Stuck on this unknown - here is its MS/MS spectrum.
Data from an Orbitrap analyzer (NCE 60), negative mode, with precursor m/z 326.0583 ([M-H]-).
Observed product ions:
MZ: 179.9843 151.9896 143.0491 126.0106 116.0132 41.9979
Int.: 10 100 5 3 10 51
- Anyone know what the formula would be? C18H14ClNO3
- Assigned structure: O=C1c2ccccc2CCC1C1(O)C(=O)Nc2ccc(Cl)cc21
